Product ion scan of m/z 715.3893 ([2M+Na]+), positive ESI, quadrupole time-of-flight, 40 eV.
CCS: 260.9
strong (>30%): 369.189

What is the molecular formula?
C18H26N4O3
Label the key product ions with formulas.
369.189 C18H26N4NaO3+
